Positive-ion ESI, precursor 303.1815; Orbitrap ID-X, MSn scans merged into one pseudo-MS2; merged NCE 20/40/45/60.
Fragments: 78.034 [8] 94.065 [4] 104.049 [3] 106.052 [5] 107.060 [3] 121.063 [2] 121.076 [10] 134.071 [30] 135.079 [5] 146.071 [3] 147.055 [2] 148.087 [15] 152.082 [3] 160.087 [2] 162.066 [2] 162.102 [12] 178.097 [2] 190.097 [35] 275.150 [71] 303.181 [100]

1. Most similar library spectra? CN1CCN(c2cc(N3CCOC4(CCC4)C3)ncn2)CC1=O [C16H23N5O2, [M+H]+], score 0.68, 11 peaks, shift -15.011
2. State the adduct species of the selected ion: [M+H]+
3. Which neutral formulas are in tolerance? C16H22N4O2 (-0.2 ppm), C13H26ClF3N2 (+1.9 ppm), C11H23ClN8 (+2.7 ppm), C9H19FN10O (+4.9 ppm); 11 CHNOPSFCl formulas within 5 ppm
4. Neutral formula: C16H22N4O2
5. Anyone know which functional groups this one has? amide; morpholine; pyrimidine
6. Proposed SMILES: O=C(NC1CC1)C1CN(c2cc(C3CCC3)ncn2)CCO1
7. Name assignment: 4-(6-cyclobutylpyrimidin-4-yl)-N-cyclopropylmorpholine-2-carboxamide
